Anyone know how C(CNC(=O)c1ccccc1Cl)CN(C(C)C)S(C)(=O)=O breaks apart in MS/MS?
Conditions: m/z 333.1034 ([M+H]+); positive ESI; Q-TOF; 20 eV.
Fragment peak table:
(291.057, 100); (138.995, 65); (196.053, 47); (333.105, 11); (136.044, 3)
